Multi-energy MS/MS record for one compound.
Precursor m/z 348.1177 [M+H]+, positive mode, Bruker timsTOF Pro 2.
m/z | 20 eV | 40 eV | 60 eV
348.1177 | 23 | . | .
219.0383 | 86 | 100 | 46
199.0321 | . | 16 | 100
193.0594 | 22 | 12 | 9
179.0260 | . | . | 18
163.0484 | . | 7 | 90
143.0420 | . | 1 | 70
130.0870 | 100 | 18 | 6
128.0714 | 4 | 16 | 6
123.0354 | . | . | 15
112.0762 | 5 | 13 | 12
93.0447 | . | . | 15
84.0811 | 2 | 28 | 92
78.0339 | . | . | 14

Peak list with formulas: 219.0383 C8H6F3N2O2+; 193.0594 C7H8F3N2O+; 163.0484 C6H6F3N2+; 143.0420 C6H5F2N2+; 130.0870 C6H12NO2+; 128.0714 C6H10NO2+; 112.0762 C6H10NO+; 93.0447 C5H5N2+. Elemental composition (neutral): C14H16F3N3O4. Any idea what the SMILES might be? O=C(O)C1CCCN(C(=O)Nc2cccn(CC(F)(F)F)c2=O)C1.
